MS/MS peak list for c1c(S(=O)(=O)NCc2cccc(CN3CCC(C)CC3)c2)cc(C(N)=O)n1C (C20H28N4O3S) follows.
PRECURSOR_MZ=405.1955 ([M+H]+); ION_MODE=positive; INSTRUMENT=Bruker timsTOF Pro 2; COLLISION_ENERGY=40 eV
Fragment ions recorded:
Mz: [405.195, 306.091, 278.096, 277.065, 261.070, 229.097, 225.103, 211.087, 199.122, 197.108, 194.060, 185.002, 182.096, 170.097, 168.081, 156.082, 120.081, 118.065, 105.070, 98.097]
RelativeIntensity: [44, 100, 12, 68, 31, 18, 54, 17, 18, 67, 14, 10, 21, 18, 18, 9, 36, 25, 17, 36]
Ion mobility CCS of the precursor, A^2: 192.4
